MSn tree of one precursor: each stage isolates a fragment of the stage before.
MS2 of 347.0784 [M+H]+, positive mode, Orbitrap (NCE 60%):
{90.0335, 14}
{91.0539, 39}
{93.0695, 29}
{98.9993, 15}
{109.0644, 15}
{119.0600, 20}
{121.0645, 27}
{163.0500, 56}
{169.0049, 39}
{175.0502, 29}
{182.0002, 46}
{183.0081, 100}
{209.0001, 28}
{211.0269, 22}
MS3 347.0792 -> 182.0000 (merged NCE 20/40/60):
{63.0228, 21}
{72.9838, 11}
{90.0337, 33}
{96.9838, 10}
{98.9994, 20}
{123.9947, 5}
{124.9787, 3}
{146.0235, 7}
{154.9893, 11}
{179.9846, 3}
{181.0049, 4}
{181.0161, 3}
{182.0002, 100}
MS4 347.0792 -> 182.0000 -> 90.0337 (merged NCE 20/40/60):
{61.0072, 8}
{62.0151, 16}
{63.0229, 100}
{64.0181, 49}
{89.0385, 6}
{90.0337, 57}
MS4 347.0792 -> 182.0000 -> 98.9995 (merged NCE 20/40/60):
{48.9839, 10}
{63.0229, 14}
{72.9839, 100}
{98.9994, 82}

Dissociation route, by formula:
C17H16ClN2O4+ -(C9H11NO2)-> C8H5ClNO2+ -(C3HNO2)-> C5H4Cl+
1. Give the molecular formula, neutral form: C17H15ClN2O4
2. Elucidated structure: Cc1ccc(OCC(=O)NN=Cc2cc3c(cc2Cl)OCO3)cc1
3. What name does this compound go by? N'-[(6-chloro-1,3-benzodioxol-5-yl)methylene]-2-(4-methylphenoxy)acetohydrazide
